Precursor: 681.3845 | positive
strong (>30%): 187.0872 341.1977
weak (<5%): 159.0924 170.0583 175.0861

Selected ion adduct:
[2M+H]+
Which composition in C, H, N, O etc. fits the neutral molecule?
C19H24N4O2
What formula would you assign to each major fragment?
341.1977 C19H25N4O2+; 187.0872 C11H11N2O+
Double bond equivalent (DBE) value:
10
Candidate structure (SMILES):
COc1ccccc1-n1nccc1CNCC1CC(=O)N(C2CC2)C1
Instrument:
Bruker timsTOF Pro 2
Collision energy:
20/40/60 eV combined
CCS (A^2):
251.2
